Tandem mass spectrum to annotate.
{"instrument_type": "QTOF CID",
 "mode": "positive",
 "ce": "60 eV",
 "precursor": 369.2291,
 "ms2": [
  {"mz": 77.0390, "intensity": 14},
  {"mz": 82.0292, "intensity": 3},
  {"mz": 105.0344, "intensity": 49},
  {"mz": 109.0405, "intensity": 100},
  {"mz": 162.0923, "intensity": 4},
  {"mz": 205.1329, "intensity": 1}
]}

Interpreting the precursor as [M+H]+ gives M = 369.2291 - 1.0073, i.e. 368.2218 Da.
Accurate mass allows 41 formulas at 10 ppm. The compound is C21H28N4O2 (+1.6 ppm, 10 rings plus double bonds).
Here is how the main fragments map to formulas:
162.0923 C10H12NO+, loss of C11H17N3O
109.0405 C5H5N2O+, loss of C16H24N2O
105.0344 C7H5O+, loss of C14H24N4O; benzoyl
77.0390 C6H5+, loss of C15H24N4O2; phenyl
Suggested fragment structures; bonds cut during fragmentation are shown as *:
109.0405 *C(=O)c1cn(*)nc1C
105.0344 *C(=O)c1ccccc1
77.0390 *c1ccccc1
ID: Cc1nn(C(C)(C)C)cc1C(=O)N1CCCN(C(=O)c2ccccc2)CC1  FORMULA: C21H28N4O2
